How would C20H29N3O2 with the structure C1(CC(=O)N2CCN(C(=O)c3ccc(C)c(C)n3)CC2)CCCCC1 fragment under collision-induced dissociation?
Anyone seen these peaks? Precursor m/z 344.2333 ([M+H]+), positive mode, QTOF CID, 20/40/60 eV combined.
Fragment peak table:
{77.0388, 13}; {79.0545, 17}; {106.0655, 90}; {134.0605, 13}; {177.1028, 66}; {202.1345, 17}; {220.1452, 85}; {344.2343, 100}
